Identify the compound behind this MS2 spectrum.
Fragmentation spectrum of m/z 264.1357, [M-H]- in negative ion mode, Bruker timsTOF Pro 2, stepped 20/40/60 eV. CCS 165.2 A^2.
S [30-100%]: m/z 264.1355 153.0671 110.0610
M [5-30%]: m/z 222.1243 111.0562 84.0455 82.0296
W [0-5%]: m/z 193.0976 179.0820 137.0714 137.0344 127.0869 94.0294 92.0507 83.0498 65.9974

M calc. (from [M-H]-): 264.1357 + 1.0073 = 265.1430 Da
A 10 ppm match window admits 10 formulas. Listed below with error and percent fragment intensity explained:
C13H19N3O3 +1.3 ppm, 100%
C10H20FN3O4 -3.0 ppm, 63%
C8H20ClN7O +4.5 ppm, 93%
C11H24NO4P -5.0 ppm, 86%
C7H20N7O2P +5.2 ppm, 100%
Tied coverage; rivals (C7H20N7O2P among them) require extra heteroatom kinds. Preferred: C13H19N3O3, +1.3 ppm, RDBE 6.
Main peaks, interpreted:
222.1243 C11H16N3O2-, loss of C2H2O
153.0671 C7H9N2O2-, loss of C6H9NO
111.0562 C5H7N2O-, loss of C8H11NO2
110.0610 C6H8NO-, loss of C7H10N2O2
92.0507 C6H6N-, loss of C7H12N2O3
84.0455 C4H6NO-, loss of C9H12N2O2
82.0296 C4H4NO-, loss of C9H14N2O2
Which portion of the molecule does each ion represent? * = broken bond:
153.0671 *NC(=O)c1c(CC)noc1C
110.0610 *c1c(CC)noc1C
84.0455 *NC(=O)C1CC1
82.0296 *NC(=O)C1CC1
Everything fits N-[2-(cyclopropylformamido)ethyl]-3-ethyl-5-methyl-1,2-oxazole-4-carboxamide, C13H19N3O3, SMILES CCc1noc(C)c1C(=O)NCCNC(=O)C1CC1.
